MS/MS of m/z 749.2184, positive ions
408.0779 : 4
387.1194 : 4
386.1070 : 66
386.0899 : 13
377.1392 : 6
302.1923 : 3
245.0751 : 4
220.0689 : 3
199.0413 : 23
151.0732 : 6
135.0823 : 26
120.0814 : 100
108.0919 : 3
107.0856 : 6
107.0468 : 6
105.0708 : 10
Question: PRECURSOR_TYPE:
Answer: [2M+Na]+
Question: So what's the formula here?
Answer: C18H21NO5S
Question: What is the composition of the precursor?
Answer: C36H42N2NaO10S2+
Question: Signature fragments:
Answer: 120.0814 = phenylalanine immonium
Question: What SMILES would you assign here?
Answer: COc1ccc(S(=O)(=O)NC(Cc2ccccc2)C(=O)O)c(C)c1C
Question: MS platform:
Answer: Bruker timsTOF Pro 2
Question: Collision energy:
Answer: 60 eV
Question: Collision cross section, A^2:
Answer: 265.1
